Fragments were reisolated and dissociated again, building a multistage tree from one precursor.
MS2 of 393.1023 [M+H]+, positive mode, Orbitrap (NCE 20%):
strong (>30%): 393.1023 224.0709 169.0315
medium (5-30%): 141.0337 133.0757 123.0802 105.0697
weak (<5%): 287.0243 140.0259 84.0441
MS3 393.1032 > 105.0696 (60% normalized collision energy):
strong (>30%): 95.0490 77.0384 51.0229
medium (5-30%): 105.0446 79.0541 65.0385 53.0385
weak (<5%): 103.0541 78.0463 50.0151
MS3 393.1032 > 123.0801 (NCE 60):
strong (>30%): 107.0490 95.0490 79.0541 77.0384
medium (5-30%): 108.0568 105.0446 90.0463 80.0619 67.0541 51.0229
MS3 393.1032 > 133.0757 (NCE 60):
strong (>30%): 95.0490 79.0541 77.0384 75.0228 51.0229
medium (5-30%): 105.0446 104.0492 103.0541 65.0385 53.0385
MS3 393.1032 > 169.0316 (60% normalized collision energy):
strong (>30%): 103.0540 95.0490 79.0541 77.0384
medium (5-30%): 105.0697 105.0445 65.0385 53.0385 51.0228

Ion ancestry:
C19H22ClN2O3S+ -(C11H13ClN2O3S)-> C8H9+
C19H22ClN2O3S+ -(C11H13ClN2O)-> C8H9O2S+
{"formula": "C19H21ClN2O3S", "smiles": "Cc1ccc(S(=O)(=O)NCC2CC(=O)N(c3ccc(Cl)cc3)C2)c(C)c1"}
